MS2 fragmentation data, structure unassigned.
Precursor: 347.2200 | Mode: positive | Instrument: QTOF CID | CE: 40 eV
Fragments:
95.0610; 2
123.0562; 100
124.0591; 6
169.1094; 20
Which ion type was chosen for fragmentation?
[M+H]+
Exact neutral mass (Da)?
346.2117
Best-matching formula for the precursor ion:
C17H27N6O2+
Fragment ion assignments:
169.1094 C7H13N4O+; 123.0562 C6H7N2O+
Deduce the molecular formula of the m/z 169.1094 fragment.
C7H13N4O+
Which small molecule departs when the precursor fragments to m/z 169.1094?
C10H14N2O
Which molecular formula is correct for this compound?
C17H26N6O2
Sum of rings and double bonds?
8
Report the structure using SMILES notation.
CCc1c(C(=O)N2CCC(c3nc(=O)[nH][nH]3)CC2)cnn1C(C)(C)C
